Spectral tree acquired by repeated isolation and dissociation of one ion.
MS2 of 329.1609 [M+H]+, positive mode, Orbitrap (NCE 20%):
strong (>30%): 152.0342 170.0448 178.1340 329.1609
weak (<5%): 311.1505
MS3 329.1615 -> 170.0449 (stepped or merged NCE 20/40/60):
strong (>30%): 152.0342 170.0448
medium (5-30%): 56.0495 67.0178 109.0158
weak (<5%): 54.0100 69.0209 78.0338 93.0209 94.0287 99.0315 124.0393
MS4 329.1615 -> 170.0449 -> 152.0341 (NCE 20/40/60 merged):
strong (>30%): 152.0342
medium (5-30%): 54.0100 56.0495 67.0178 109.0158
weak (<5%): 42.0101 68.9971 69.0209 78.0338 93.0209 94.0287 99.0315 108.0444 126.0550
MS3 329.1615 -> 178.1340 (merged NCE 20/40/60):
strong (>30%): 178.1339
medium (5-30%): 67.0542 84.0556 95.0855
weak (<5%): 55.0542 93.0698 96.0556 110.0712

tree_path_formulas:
C17H21N4O3+ -(C7H5NO3)-> C10H16N3+
FORMULA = C17H20N4O3
SMILES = COc1cc[nH]c(=O)c1C(=O)Nc1cc(C2CC3CCC2C3)[nH]n1
